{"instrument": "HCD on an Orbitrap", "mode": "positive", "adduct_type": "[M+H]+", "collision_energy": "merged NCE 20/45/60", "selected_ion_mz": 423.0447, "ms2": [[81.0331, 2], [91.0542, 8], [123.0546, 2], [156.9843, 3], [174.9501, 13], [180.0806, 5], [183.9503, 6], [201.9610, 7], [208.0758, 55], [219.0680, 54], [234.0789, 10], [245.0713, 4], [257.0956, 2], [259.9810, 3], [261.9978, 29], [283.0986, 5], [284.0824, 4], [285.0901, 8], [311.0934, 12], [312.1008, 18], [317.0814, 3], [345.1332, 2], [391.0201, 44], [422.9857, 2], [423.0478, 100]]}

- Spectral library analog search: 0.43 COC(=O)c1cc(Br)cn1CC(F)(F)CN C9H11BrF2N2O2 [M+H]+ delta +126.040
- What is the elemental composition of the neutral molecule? C20H15BrN4O2
- Annotated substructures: ester; methoxy; aniline nitrogen; benzene ring; imidazole; aryl bromide
- Elucidated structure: COC(=O)c1ccccc1Nc1c(-c2ccccc2)nc2cnc(Br)cn12
- Record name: METHYL 2-({6-BROMO-2-PHENYLIMIDAZO[1,2-A]PYRAZIN-3-YL}AMINO)BENZOATE
